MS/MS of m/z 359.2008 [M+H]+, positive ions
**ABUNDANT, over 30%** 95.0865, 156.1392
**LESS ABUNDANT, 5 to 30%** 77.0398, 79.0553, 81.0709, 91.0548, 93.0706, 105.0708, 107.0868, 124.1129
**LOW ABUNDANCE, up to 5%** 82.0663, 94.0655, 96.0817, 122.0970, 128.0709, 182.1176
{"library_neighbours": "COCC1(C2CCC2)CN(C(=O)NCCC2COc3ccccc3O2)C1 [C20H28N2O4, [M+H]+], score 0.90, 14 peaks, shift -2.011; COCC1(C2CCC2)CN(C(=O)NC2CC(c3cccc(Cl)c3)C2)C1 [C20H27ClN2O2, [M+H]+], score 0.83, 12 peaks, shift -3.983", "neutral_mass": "358.1926", "formula": "C17H30N2O4S", "smiles": "COCC1(C2CCC2)CN(C(=O)NCCC2CCS(=O)(=O)CC2)C1", "name": "3-cyclobutyl-N-[2-(1,1-dioxo-1lambda6-thian-4-yl)ethyl]-3-(methoxymethyl)azetidine-1-carboxamide", "instrument": "Bruker timsTOF Pro 2", "collision_energy": "40 eV", "ccs": "182.4"}
